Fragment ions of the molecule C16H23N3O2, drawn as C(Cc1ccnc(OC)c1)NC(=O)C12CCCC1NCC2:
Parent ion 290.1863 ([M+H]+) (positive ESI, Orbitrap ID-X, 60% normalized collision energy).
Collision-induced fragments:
110.0962   100% (C7H12N+)
136.0756   31% (C8H10NO+)
82.0649   12% (C5H8N+)
69.0696   10% (C5H9+)
124.0755   9% (C7H10NO+)
151.0866   8% (C8H11N2O+)
81.0697   7% (C6H9+)
108.0806   5% (C7H10N+)
93.0697   3% (C7H9+)
67.0540   3% (C5H7+)
153.1021   2% (C8H13N2O+)
